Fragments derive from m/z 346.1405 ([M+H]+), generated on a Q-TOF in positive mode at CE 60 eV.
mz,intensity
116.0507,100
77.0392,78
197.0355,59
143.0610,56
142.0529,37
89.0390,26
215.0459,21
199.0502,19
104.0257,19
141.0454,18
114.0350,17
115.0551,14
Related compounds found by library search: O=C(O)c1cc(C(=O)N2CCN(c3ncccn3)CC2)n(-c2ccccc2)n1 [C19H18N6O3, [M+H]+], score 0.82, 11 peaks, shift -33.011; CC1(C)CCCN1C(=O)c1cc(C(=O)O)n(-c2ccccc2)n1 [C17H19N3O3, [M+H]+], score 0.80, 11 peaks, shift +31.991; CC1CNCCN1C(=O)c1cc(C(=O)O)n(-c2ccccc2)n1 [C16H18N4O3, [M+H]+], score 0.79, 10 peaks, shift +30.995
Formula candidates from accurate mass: C13H26F2NO3PS (-2.0 ppm), C17H19N3O5 (+2.2 ppm), C10H16FN9O4 (+6.7 ppm), C17H22ClF2NO2 (+7.3 ppm), C13H20F5N3S (+9.9 ppm); 65 CHNOPSFCl formulas within 10 ppm
Which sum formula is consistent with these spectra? C17H19N3O5
What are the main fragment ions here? 197.0355 C11H5N2O2+, 143.0610 C9H7N2+, 77.0392 C6H5+
Peaks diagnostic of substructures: 77.0392 = phenyl
Best-matching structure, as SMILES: OC(=O)c1cc(C(=O)N2CCOC(COC)C2)n(-c2ccccc2)n1
